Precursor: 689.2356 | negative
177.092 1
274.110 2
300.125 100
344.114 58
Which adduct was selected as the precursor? [2M-H]-
Predicted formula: C18H19NO6
Rings/DBs: 10
Structure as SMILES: CC(C)(C(=O)NCc1ccc(C(=O)O)o1)c1ccc2c(c1)OCCO2
MS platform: Bruker timsTOF Pro 2
CE: 40 eV
CCS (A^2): 245.2
